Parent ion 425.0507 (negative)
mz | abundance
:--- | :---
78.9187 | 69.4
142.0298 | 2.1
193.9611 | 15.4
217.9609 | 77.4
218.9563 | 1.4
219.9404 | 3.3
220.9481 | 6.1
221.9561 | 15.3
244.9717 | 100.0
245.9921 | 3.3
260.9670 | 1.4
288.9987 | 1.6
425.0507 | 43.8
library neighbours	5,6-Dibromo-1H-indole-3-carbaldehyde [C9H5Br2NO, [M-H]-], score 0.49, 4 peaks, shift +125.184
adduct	[M-H]-
formula	C21H19BrN2O3
diagnostic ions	78.9187 = bromide
groups	ketone, carbamate, benzene ring, indole, pyrrolidine, aryl bromide
smiles	O=C(c1c[nH]c2ccc(Br)cc12)C1CCCN1C(=O)OCc1ccccc1
name	benzyl 2-(5-bromo-1H-indole-3-carbonyl)pyrrolidine-1-carboxylate
instrument	Orbitrap ID-X, MSn scans merged into one pseudo-MS2
collision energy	merged NCE 20/40/60
